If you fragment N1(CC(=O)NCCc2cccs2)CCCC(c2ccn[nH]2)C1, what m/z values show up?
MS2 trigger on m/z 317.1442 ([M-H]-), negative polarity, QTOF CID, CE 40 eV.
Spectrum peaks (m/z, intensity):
m/z,Abundance,label
207.125,0.40,C10H15N4O-
190.098,0.08,C10H12N3O-
183.058,0.02,
164.117,0.04,C9H14N3-
162.102,0.23,C9H12N3-
135.092,0.07,C8H11N2-
133.077,0.25,C8H9N2-
131.061,0.05,C8H7N2-
121.077,1.00,C7H9N2-
118.040,0.03,
106.054,0.07,C6H6N2-
97.012,0.32,C5H5S-
96.004,0.14,C5H4S-
93.045,0.03,C5H5N2-
73.040,0.09,C2H5N2O-
Collision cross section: 174.8
